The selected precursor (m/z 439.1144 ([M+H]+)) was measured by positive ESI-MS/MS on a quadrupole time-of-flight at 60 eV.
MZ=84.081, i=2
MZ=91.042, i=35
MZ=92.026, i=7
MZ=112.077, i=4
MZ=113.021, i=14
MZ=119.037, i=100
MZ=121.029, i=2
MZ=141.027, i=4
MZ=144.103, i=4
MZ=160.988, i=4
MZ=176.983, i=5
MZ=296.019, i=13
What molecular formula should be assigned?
C20H20F2N2O5S
Fragmentation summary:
296.019 C13H8F2NO3S+, 144.103 C7H14NO2+, 113.021 C6H3F2+, 112.077 C6H10NO+, 91.042 C6H5N+
SMILES:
COC(=O)C1CCN(C(=O)c2ccc(NS(=O)(=O)c3ccc(F)c(F)c3)cc2)CC1
